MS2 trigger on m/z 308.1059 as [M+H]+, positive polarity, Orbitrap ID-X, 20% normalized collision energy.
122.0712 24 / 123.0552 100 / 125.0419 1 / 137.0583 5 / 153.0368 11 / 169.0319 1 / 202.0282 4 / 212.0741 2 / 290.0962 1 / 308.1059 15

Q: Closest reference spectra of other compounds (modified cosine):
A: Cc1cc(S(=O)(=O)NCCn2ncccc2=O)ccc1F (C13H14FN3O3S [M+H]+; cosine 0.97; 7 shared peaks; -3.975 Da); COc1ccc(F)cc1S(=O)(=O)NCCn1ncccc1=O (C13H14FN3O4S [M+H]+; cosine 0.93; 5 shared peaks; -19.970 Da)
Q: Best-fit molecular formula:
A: C14H17N3O3S
Q: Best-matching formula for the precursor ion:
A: C14H18N3O3S+
Q: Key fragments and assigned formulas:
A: 202.0282 C6H8N3O3S+, 153.0368 C8H9OS+, 137.0583 C6H7N3O+, 123.0552 C6H7N2O+, 122.0712 C6H8N3+
Q: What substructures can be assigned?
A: sulfonamide, benzene ring
Q: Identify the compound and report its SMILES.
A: Cc1ccc(C)c(S(=O)(=O)NCCn2ncccc2=O)c1
